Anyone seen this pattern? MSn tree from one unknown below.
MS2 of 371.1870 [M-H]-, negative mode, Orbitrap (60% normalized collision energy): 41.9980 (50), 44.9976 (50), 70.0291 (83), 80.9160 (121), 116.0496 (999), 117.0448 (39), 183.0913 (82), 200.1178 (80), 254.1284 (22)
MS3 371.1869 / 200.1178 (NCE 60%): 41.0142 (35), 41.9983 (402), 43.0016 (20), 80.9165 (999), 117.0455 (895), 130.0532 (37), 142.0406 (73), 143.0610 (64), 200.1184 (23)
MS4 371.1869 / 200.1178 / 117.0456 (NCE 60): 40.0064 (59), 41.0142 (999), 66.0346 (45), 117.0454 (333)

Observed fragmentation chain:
C23H23N4O-, minus C11H9NO gives C12H14N3-, minus C5H9N gives C7H5N2-
Formula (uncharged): C23H24N4O
Please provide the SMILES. O=C(CCn1ccc2ccccc21)N1CCCCC1c1nc2ccccc2[nH]1
